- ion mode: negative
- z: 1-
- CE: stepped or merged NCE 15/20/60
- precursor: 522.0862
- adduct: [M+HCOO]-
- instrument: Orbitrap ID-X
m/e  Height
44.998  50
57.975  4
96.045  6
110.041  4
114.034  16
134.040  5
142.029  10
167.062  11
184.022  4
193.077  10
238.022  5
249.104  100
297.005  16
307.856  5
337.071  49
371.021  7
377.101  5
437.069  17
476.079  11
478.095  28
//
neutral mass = 477.0883
precursor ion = C22H16F4N5O4S-
fragments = 478.095 C21H16F4N5O2S-; 476.079 C21H14F4N5O2S-; 184.022 C11H6NS-; 110.041 C6H5FN-; 96.045 C5H6NO-; 57.975 CNS-
neutral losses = CH2O2 (formic acid from the adduct) to 476.079
formula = C21H15F4N5O2S
rdbe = 15
class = Imidazolidines
groups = amide, lactam, aniline nitrogen, nitrile, benzene ring, pyridine, trifluoromethyl
name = apalutamide
smiles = CNC(=O)c1ccc(N2C(=S)N(c3cnc(C#N)c(C(F)(F)F)c3)C(=O)C23CCC3)cc1F
